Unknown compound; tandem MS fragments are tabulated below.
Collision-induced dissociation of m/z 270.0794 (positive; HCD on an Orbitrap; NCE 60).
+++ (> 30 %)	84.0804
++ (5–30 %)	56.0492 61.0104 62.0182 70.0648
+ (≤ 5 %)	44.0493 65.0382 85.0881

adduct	[M+H]+
neutral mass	269.0722
precursor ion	C12H16NO4S+
fragments	84.0804 C5H10N+, 70.0648 C4H8N+, 56.0492 C3H6N+
formula	C12H15NO4S
rdbe	6
groups	carboxylic acid; sulfonamide; benzene ring; piperidine
smiles	O=C(O)c1cccc(S(=O)(=O)N2CCCCC2)c1
